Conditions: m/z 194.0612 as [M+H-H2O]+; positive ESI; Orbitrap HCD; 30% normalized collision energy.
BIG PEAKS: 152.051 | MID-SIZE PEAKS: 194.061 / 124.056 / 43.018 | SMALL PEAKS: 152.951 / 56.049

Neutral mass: 211.0645. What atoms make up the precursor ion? C10H9FNO2+. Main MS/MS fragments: 152.051 C8H7FNO+, 124.056 C7H7FN+, 56.049 C3H6N+, 43.018 C2H3O+. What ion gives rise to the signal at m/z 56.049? C3H6N+. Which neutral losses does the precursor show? C2H2O (ketene) to 152.051. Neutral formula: C10H10FNO3. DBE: 6. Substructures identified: carboxylic acid, amide, benzene ring, aryl fluoride. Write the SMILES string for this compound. CC(=O)N(C)c1c(F)cccc1C(=O)O. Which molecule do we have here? 3-fluoro-2-(N-methylacetamido)benzoic acid.
